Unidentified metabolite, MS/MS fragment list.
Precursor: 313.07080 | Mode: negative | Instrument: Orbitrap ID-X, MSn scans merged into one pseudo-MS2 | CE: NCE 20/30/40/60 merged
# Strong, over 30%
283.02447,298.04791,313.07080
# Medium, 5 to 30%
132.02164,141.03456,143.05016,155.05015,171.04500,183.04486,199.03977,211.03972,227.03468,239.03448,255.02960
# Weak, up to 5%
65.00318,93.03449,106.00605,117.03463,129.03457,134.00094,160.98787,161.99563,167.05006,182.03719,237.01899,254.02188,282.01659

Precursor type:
[M-H]-
Determine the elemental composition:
C17H14O6
Known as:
Irisolidone
Translate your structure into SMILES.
COc1ccc(-c2coc3cc(O)c(OC)c(O)c3c2=O)cc1
